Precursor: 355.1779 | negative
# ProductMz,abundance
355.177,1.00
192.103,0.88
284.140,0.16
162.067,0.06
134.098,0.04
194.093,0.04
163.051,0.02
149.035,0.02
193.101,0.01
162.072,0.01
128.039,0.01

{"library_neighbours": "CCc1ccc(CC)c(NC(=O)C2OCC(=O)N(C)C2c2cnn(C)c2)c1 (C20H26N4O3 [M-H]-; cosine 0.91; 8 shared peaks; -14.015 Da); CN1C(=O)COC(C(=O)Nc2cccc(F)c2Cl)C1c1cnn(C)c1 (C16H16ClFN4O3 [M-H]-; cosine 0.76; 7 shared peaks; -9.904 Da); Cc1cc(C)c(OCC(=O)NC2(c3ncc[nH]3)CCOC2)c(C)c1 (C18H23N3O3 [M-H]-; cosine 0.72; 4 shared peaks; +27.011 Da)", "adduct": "[M-H]-", "candidate_formulas": "C11H26ClFN8O2 (+0.1 ppm), C19H24N4O3 (+0.9 ppm), C15H29FO8 (+1.5 ppm), C17H29N2O4P (-3.7 ppm); 52 CHNOPSFCl formulas within 10 ppm", "formula": "C19H24N4O3", "fragments": "284.140 C16H18N3O2-, 192.103 C11H14NO2-, 162.067 C8H8N3O-", "groups": "amide, lactam, benzene ring, morpholine, pyrazole", "smiles": "CCc1cc(NC(=O)C2OCC(=O)N(C)C2c2cnn(C)c2)ccc1C", "name": "rac-(2R,3R)-N-(3-ethyl-4-methylphenyl)-4-methyl-3-(1-methyl-1H-pyrazol-4-yl)-5-oxomorpholine-2-carboxamide", "instrument": "Bruker timsTOF Pro 2", "collision_energy": "20 eV", "ccs": "191.6"}
